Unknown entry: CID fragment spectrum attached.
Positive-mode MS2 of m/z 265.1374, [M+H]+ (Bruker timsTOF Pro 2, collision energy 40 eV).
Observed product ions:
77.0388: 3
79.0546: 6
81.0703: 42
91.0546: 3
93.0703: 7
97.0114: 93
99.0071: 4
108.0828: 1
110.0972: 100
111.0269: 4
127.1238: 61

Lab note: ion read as [M+H]+, so M = 265.1374 - 1.0073 = 264.1301 Da.
Elemental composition C14H20N2OS (+1.9 ppm, RDBE 6), picked from 16 formulas within 10 ppm.
Product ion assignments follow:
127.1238 C7H15N2+, loss of C7H6OS
111.0269 C6H7S+, loss of C8H14N2O
110.0972 C7H12N+, loss of C7H9NOS
97.0114 C5H5S+, loss of C9H16N2O
93.0703 C7H9+, loss of C7H12N2OS
91.0546 C7H7+, loss of C7H14N2OS
81.0703 C6H9+, loss of C8H12N2OS
79.0546 C6H7+, loss of C8H14N2OS
77.0388 C6H5+, loss of C8H16N2OS
For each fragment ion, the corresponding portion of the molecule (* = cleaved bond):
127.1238 *N1CC2CCC(N)C2C1
111.0269 *CCc1cccs1
97.0114 *Cc1cccs1
Hence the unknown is C1(N)CCC2CN(C(=O)CCc3cccs3)CC12, corresponding to C14H20N2OS.
